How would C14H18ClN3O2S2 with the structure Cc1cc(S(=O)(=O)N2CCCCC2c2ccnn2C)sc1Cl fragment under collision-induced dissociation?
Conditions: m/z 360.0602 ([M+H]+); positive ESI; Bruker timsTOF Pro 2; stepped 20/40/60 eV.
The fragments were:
Less abundant, 5-30%:
194.935,278.008,83.061,150.103,118.972,146.968,130.973
Abundant, >30%:
360.062
Collision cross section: 179.1
